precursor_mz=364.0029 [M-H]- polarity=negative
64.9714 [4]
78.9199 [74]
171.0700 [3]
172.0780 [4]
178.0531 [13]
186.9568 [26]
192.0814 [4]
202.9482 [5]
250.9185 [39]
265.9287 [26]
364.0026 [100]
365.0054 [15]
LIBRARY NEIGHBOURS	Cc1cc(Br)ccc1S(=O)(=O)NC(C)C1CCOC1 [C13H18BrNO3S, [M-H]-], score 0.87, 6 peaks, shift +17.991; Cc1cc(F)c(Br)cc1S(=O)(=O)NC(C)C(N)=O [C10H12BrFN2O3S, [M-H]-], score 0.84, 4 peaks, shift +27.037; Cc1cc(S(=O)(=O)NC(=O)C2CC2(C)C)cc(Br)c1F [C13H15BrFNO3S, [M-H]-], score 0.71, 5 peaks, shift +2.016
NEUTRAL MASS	365.0097
FORMULA	C13H17BrFNO3S
FRAGMENTS	265.9287 C7H6BrFNO2S-, 250.9185 C7H5BrFO2S-, 186.9568 C7H5BrF-, 178.0531 C6H12NO3S-, 78.9199 Br-, 64.9714 HO2S-
DIAGNOSTIC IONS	78.9199 = bromide
SMILES	CCC1OCCC1NS(=O)(=O)c1cc(Br)c(F)cc1C
INSTRUMENT	Bruker timsTOF Pro 2
COLLISION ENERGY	40 eV
CCS	168.5
